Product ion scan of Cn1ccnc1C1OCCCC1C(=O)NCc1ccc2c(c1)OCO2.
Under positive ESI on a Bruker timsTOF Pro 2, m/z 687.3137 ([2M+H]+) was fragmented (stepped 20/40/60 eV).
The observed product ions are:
S (> 30 %) at m/z 344.161.
M (5–30 %) at m/z 193.098, 167.119, 135.044.
Collision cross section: 236.5
